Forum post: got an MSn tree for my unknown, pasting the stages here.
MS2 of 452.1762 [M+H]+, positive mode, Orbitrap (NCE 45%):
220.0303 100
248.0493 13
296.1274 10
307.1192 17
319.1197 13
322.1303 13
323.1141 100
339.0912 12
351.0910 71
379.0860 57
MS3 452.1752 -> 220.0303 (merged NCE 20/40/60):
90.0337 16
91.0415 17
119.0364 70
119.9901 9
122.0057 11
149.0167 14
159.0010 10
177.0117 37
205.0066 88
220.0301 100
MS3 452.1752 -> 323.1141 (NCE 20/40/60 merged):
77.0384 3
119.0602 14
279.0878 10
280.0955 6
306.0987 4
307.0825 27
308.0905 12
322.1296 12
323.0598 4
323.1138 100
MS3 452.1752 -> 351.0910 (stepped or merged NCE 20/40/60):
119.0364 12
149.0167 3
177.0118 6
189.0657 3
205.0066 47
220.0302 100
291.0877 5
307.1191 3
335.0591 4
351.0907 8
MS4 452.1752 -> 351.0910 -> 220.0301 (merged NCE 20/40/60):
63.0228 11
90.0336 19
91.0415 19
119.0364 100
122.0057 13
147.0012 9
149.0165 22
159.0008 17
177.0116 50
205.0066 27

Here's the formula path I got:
C23H26N5O3S+ -(C5H11NO)-> C18H15N4O2S+
FORMULA	C23H25N5O3S
SMILES	CCC(C)NC(=O)CSc1nc2cc(OC)c(OC)cc2c2nc(-c3ccccc3)nn12
